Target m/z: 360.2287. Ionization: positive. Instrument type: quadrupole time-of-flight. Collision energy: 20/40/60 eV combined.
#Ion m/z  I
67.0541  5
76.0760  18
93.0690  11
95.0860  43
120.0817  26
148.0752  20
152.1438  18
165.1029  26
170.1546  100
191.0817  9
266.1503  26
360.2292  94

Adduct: [M+H]+
Formula: C20H29N3O3
Smiles: CNC(=O)c1ccc(CNC(=O)N2CC(C)OC3(CCCCC3)C2)cc1
